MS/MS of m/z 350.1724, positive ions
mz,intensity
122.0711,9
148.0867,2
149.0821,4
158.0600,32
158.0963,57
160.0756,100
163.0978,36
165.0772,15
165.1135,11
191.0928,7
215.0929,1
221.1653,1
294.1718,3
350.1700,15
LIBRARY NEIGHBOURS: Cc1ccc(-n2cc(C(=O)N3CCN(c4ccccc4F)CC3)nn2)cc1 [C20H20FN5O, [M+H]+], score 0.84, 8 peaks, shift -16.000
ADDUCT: [M+H]+
NEUTRAL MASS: 349.1651
CANDIDATE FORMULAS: C18H19N7O (0.0 ppm), C16H29FNO2PS (+3.0 ppm), C16H24N5O2P (-4.7 ppm); 24 CHNOPSFCl formulas within 5 ppm
FORMULA: C18H19N7O
NAME: 2-{4-[1-(4-methylphenyl)-1H-1,2,3-triazole-4-carbonyl]piperazin-1-yl}pyrimidine
SMILES: Cc1ccc(-n2cc(C(=O)N3CCN(c4ncccn4)CC3)nn2)cc1
INSTRUMENT: Orbitrap ID-X
COLLISION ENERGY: NCE 20%
